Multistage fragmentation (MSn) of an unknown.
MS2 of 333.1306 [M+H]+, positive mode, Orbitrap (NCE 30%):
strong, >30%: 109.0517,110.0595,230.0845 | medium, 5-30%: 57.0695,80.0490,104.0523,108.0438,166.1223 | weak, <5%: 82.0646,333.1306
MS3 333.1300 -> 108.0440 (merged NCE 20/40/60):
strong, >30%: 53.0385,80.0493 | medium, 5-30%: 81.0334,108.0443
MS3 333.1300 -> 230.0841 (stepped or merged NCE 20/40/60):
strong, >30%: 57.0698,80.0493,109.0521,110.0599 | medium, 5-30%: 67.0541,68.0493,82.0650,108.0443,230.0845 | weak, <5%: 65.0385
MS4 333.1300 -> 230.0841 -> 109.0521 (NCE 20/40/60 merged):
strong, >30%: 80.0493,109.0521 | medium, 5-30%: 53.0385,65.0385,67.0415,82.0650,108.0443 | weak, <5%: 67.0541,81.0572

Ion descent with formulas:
C14H25N2O3S2+ -(C8H19NO2S2)-> C6H6NO+
C14H25N2O3S2+ -(C4H9NS)-> C10H16NO3S+ -(C4H9O2S)-> C6H7NO+
Formula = C14H24N2O3S2
Smiles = CC(C)CS(=O)(=O)NCC(c1ccoc1)N1CCSCC1
